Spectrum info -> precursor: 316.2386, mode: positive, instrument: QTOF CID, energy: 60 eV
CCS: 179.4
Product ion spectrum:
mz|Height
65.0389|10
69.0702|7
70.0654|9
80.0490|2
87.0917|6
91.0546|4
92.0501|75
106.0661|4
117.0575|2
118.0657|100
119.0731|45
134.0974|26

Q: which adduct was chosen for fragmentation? [M+H]+. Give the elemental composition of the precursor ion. C19H30N3O+. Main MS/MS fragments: 134.0974 C9H12N+, 119.0731 C8H9N+, 118.0657 C8H8N+, 92.0501 C6H6N+, 65.0389 C5H5+. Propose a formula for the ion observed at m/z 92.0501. C6H6N+. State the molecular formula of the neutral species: C19H29N3O. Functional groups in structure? amide, secondary amine, pyridine, pyrrolidine. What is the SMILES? n1cccc(C(CCC)NC2CCN(C(=O)C3CCCC3)C2)c1. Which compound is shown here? 1-cyclopentanecarbonyl-N-[1-(pyridin-3-yl)butyl]pyrrolidin-3-amine.
